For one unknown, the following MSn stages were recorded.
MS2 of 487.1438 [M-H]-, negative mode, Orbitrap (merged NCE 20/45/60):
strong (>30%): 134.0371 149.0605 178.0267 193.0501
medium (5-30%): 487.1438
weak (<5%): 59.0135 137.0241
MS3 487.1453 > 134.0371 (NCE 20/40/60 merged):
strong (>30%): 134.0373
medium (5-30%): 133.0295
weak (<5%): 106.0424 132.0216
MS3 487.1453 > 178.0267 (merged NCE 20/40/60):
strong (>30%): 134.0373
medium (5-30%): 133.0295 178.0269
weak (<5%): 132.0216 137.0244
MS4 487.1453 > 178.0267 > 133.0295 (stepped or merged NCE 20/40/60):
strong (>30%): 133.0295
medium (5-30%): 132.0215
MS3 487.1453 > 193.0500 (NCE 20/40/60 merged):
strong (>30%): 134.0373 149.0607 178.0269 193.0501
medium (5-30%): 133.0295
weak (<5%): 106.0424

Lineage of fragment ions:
C21H27O13- -(C13H21O11)-> C8H6O2-
C21H27O13- -(C12H21O9)-> C9H6O4- -(CHO2)-> C8H5O2-
C21H27O13- -(C11H18O9)-> C10H9O4-
Assigned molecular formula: C21H28O13
Name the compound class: Organooxygen compounds / Carbohydrates and carbohydrate conjugates
Structural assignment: COc1cc(C=CC(=O)O)ccc1OC1OC(CO)C(O)C(O)C1OC1OCC(O)(CO)C1O
